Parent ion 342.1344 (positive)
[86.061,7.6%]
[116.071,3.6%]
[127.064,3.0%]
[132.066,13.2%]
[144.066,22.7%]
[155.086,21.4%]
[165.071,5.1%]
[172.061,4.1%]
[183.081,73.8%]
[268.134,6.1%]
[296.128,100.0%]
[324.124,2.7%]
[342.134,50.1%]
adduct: [M+H]+
neutral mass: 341.1263
formula: C19H19NO5
precursor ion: C19H20NO5+
smiles: O=C(O)C1COCCN1C(=O)COc1ccccc1-c1ccccc1
name: 4-(2-{[1,1'-biphenyl]-2-yloxy}acetyl)morpholine-3-carboxylic acid
instrument: Bruker timsTOF Pro 2
collision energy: 20 eV
ccs: 177.5
